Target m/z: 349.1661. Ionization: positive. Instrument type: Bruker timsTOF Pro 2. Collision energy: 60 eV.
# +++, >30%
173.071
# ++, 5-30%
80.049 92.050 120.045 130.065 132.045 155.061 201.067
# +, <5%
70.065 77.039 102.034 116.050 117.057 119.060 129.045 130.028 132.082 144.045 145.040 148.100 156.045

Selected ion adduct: [M+H]+
Formulas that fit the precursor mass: C20H20N4O2 (+0.6 ppm), C10H26FN4O6P (+4.1 ppm), C14H25ClN4O4 (+6.9 ppm), C13H25N4O5P (+7.4 ppm); 62 CHNOPSFCl formulas within 10 ppm
Neutral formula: C20H20N4O2
Translate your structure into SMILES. O=C(CCc1nc2ccccc2c(=O)[nH]1)N1CCCC1c1ccncc1
Putative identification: 2-{3-oxo-3-[2-(pyridin-4-yl)pyrrolidin-1-yl]propyl}-3,4-dihydroquinazolin-4-one
